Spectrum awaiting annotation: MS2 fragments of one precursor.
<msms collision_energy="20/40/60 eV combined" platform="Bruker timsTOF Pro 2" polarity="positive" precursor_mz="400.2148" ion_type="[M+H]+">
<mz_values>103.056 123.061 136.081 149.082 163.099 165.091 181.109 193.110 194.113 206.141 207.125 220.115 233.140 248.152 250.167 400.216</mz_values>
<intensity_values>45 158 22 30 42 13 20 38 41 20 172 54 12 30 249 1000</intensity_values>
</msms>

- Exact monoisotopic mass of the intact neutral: 399.2071
- Ion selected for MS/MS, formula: C21H27FN5O2+
- Write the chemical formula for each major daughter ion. 220.115 C13H15FNO+; 123.061 C8H8F+
- Peak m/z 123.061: C8H8F+
- What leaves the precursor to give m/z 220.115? C8H12N4O
- What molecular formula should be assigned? C21H26FN5O2
- Number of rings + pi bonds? 11
- Groups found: amide; aniline nitrogen; benzene ring; piperazine; morpholine; pyrimidine; aryl fluoride
- Connectivity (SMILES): CC(C(=O)N1CCN(c2cc(N3CCOCC3)ncn2)CC1)c1ccccc1F
- Title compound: 2-(2-fluorophenyl)-1-{4-[6-(morpholin-4-yl)pyrimidin-4-yl]piperazin-1-yl}propan-1-one
